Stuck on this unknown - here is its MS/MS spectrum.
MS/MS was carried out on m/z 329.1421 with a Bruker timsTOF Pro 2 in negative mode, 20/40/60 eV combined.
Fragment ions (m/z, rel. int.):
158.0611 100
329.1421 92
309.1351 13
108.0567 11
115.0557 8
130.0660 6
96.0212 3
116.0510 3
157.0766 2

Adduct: [M-H]-
Formula: C17H19FN4O2
Smiles: O=C(NCC1CCOC1c1ncn[nH]1)C1(c2ccccc2F)CC1
Name: 1-(2-fluorophenyl)-N-{[(2S,3S)-2-(1H-1,2,4-triazol-5-yl)oxolan-3-yl]methyl}cyclopropane-1-carboxamide
